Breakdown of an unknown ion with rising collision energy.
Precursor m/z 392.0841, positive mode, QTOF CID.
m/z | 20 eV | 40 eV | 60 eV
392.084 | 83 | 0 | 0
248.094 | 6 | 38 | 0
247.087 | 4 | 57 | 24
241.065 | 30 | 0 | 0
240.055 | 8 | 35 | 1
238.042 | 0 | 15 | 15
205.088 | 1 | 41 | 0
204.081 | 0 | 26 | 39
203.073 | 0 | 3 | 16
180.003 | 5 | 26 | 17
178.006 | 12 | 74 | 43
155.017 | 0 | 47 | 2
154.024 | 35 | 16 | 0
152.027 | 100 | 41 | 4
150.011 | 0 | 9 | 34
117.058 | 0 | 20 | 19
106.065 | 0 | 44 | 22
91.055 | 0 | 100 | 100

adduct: [M+H]+
fragments: 247.087 C16H11N2O+; 178.006 C9H5ClNO+; 155.017 C7H7O2S+; 150.011 C8H5ClN+; 117.058 C8H7N+; 106.065 C7H8N+; 91.055 C7H7+
formula: C18H18ClN3O3S
smiles: CN(C)S(=O)(=O)c1cccc(CNC(=O)c2[nH]c3ccccc3c2Cl)c1
